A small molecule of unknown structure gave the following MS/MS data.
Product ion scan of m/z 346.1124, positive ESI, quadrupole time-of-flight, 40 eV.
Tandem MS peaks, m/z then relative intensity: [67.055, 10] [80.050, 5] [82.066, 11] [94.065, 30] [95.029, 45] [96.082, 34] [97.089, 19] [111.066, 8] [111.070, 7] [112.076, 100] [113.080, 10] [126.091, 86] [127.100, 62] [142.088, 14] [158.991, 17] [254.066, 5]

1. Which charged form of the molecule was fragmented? [M+H]+
2. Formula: C15H20FNO5S
3. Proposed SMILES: O=C(OC)C1(COC)CCCCN1S(=O)(=O)c1cccc(F)c1
